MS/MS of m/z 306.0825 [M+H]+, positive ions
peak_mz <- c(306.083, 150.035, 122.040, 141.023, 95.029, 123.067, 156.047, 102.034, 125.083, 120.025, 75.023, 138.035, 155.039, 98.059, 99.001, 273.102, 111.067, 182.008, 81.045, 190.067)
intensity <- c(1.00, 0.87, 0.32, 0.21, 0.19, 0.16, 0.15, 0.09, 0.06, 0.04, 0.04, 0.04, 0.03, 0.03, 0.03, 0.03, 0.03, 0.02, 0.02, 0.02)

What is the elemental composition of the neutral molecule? C13H12FN5OS. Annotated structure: c1cc2oc(CSc3nnc(N)n3C3CC3)nc2cc1F. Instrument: Bruker timsTOF Pro 2. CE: 20/40/60 eV combined. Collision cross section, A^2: 166.6.
